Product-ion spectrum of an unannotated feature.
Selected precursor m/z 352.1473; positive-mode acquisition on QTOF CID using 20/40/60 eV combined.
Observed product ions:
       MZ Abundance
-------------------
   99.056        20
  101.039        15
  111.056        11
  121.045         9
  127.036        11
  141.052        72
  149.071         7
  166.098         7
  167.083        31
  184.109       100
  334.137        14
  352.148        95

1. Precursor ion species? [M+H]+
2. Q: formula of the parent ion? C17H20F2N3O3+
3. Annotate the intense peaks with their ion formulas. 141.052 C8H7F2+; 101.039 C8H5+; 99.056 C4H7N2O+
4. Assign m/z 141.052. C8H7F2+
5. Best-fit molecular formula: C17H19F2N3O3
6. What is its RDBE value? 9
7. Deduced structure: Cn1cc(OC2COCC2NC(=O)CCc2cccc(F)c2F)cn1
